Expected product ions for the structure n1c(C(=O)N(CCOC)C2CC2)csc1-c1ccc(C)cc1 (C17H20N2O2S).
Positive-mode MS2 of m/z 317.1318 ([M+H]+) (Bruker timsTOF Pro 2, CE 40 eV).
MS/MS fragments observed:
#m/z,rel. int.,annotation
91.0545,2.6,C7H7+
130.0657,29.0,
147.0268,7.3,
159.0143,6.5,C9H5NS+
174.0378,71.3,C10H8NS+
176.0357,4.4,
202.0326,100.0,C11H8NOS+
204.0301,6.3,
Ion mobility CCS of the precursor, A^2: 175.5
